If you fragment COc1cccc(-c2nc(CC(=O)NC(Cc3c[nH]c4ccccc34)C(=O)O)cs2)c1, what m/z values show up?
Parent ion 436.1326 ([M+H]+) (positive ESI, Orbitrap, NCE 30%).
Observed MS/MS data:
159.0916 / 90 C10H11N2+; 169.0760 / 14 C11H9N2+; 188.0706 / 50 C11H10NO2+; 204.0477 / 100 C11H10NOS+; 206.0634 / 11 C11H12NOS+; 232.0426 / 76 C12H10NO2S+; 249.0690 / 15 C12H13N2O2S+; 250.0530 / 54; 259.0532 / 12 C13H11N2O2S+; 372.1162 / 54 C22H18N3OS+; 390.1269 / 31 C22H20N3O2S+; 436.1326 / 8 C23H22N3O4S+
